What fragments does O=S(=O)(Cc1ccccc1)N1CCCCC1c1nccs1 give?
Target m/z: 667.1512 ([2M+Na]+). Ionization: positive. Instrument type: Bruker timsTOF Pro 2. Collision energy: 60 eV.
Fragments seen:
(91.055,39%) (167.066,3%) (174.129,15%) (176.054,17%) (201.038,22%) (345.070,100%)
